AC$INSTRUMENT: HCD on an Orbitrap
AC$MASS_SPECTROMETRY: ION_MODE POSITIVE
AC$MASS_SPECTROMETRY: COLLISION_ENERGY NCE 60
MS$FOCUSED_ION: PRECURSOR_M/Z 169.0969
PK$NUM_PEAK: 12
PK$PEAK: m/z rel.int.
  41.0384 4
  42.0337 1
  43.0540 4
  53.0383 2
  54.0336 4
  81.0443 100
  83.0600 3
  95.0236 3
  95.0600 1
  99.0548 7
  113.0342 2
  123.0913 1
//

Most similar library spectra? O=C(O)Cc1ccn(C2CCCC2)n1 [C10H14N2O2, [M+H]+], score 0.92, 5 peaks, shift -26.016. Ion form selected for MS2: [M+H]+. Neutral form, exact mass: 168.0899. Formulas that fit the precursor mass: C8H12N2O2 (-1.5 ppm). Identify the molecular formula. C8H12N2O2. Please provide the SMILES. CC(C)n1ccc(CC(=O)O)n1.
